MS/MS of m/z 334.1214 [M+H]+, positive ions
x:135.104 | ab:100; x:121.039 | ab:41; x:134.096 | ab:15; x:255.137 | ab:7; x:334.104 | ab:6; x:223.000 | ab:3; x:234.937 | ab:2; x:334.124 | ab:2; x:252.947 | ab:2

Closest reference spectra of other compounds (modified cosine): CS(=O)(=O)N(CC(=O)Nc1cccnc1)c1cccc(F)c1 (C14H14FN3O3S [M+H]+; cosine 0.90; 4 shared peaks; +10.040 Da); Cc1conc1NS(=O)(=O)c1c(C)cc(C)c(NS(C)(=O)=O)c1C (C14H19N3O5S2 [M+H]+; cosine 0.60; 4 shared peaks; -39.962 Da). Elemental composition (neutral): C16H19N3O3S. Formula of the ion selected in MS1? C16H20N3O3S+. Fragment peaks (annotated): 135.104 C9H13N+, 134.096 C9H12N+, 121.039 C6H5N2O+. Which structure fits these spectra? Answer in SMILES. Cc1ccc(C)c(N(CC(=O)Nc2cccnc2)S(C)(=O)=O)c1. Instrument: Orbitrap ID-X. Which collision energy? NCE 30%.
